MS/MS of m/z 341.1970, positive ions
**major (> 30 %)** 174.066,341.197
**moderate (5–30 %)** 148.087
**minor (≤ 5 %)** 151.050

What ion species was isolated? [M+H]+. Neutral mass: 340.1899. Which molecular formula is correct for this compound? C19H24N4O2. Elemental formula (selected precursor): C19H25N4O2+. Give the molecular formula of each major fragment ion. 174.066 C9H8N3O+, 148.087 C8H10N3+. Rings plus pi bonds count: 10. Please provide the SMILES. Cc1cc(NC(=O)NC2C3CCOC3C23CCCC3)cn2ccnc12. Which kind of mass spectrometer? Orbitrap ID-X. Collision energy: merged NCE 20/45/60.
